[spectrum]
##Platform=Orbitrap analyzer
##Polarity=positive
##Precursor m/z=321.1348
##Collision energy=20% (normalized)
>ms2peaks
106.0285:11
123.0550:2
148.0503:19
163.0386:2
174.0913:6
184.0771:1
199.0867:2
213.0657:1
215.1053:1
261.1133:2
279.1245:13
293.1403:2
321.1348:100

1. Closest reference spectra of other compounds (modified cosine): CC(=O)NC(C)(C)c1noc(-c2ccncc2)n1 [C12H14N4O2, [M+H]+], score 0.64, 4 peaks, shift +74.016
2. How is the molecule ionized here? [M+H]+
3. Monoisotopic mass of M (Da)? 320.1273
4. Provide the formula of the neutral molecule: C18H16N4O2
5. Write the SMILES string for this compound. Cc1cccc(N2CC(c3noc(-c4ccncc4)n3)CC2=O)c1
